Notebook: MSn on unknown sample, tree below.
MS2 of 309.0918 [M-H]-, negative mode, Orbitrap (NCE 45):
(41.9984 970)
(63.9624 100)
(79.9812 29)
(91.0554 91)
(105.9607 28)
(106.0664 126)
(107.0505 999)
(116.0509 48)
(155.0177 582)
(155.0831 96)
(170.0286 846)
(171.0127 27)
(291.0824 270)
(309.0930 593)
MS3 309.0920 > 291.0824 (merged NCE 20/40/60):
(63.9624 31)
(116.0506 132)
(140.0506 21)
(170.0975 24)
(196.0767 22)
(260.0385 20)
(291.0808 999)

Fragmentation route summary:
C14H17N2O4S- -(H2O)-> C14H15N2O3S-
{"formula": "C14H18N2O4S", "smiles": "Cc1ccccc1S(=O)(=O)NC(=O)C1CCN(C)C(=O)C1"}
